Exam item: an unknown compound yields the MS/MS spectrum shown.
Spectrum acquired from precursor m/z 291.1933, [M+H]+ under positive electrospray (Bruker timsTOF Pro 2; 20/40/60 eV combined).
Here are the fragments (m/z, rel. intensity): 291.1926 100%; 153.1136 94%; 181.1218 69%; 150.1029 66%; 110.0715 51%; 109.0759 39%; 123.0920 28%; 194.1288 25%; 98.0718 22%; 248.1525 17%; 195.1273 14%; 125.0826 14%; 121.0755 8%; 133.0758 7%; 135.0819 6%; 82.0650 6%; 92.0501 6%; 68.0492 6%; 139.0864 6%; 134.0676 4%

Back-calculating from [M+H]+, 291.1933 - 1.0073 yields a neutral mass of 290.1860 Da.
Neutral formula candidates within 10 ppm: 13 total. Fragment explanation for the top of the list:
C14H22N6O +1.8 ppm, 98%
C11H23FN6O2 -2.2 ppm, 77%
C12H27N4O2P -3.9 ppm, 75%
C11H26N6OS -9.8 ppm, 57%
C14H22N6O explains the most fragment signal, so it is taken as the formula (+1.8 ppm, 7 rings plus double bonds).
Proposed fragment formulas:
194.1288 C10H16N3O+, loss of C4H7N3
153.1136 C7H13N4+, loss of C7H10N2O
150.1029 C8H12N3+, loss of C6H11N3O
123.0920 C7H11N2+, loss of C7H12N4O
110.0715 C5H8N3+, loss of C9H15N3O
109.0759 C6H9N2+, loss of C8H14N4O
98.0718 C4H8N3+, loss of C10H15N3O
Product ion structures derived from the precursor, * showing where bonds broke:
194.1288 *CN1CCOCC1c1c(C)n[nH]c1C
153.1136 *CCN(*)Cc1n[nH]c(CC)n1
123.0920 *CC(*)c1c(C)n[nH]c1C
110.0715 *Cc1n[nH]c(CC)n1
ID: CCc1nc(CN2CCOCC2c2c(C)n[nH]c2C)n[nH]1  FORMULA: C14H22N6O
